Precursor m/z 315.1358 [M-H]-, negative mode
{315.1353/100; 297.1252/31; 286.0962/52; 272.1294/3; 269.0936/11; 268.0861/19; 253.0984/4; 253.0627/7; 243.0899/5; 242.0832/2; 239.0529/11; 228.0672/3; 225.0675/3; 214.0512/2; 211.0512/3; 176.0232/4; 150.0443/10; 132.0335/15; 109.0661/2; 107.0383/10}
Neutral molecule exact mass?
316.1423
What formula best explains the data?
C17H20N2O4
What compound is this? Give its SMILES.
CCCc1occc1C(=O)Nc1ccc(OCC)cc1C(N)=O
Instrument:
Bruker timsTOF Pro 2
CE:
stepped 20/40/60 eV
CCS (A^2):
181.1
